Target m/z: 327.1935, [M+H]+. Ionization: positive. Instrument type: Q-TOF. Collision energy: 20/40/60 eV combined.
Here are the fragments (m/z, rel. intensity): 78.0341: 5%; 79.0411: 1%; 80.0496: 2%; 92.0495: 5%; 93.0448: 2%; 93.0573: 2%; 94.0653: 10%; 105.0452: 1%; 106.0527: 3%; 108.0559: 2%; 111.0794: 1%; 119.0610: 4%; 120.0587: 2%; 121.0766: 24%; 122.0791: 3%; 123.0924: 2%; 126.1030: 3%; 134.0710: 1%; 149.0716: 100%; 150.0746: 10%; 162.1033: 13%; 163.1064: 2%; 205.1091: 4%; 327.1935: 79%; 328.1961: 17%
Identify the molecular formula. C17H22N6O. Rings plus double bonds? 10. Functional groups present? amide; pyridine; pyrrolidine. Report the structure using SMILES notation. CN(C)c1ccncc1C(=O)NCC1CCCN1c1cccnn1.
